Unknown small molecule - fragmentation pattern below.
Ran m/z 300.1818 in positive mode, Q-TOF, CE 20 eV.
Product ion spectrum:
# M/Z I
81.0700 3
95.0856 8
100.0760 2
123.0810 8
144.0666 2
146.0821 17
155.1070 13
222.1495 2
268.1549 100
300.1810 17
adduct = [M+H]+
precursor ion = C15H26NO5+
formula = C15H25NO5
smiles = O1C(C)CN(C(=O)CC2CCCC(OC)C2)CC1C(=O)O
